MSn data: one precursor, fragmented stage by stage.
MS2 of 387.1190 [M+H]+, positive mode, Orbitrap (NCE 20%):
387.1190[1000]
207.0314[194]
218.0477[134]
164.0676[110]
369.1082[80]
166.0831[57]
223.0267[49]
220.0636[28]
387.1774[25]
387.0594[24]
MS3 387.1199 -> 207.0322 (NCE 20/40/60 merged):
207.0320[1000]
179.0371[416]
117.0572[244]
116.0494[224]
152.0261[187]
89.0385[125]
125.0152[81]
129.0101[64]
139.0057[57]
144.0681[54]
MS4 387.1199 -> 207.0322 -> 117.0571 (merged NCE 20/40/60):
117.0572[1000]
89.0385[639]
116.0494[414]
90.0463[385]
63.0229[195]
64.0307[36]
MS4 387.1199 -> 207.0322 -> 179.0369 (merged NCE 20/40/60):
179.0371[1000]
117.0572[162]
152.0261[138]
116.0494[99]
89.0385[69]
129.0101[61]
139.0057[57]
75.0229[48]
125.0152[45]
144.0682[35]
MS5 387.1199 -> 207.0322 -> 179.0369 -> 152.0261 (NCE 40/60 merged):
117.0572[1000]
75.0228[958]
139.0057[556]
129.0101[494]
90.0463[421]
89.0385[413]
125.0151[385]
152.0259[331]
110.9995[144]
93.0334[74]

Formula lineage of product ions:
C17H19ClF3N4O+ -(C7H11F3N2)-> C10H8ClN2O+ -(CO)-> C9H8ClN2+ -(CHN)-> C8H7ClN+
Formula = C17H18ClF3N4O
Smiles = O=C(NCC1CCN(CC(F)(F)F)C1)c1cc(-c2ccccc2Cl)n[nH]1
